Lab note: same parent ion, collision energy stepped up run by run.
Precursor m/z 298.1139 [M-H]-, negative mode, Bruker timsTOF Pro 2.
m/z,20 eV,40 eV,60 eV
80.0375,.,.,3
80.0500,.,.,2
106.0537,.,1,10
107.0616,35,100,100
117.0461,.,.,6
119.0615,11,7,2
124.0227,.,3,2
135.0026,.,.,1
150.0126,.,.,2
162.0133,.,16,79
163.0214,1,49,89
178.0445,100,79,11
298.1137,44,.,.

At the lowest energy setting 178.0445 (C8H8N3S-) is the base peak; at the highest, 107.0616 (C6H7N2-) is.
Assign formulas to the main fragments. 178.0445 C8H8N3S-; 163.0214 C7H5N3S-; 162.0133 C7H4N3S-; 119.0615 C7H7N2-; 107.0616 C6H7N2-. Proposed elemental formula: C15H17N5S. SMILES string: c1cc(C2CCCN2c2ncnc3sc(CC)cc23)[nH]n1.
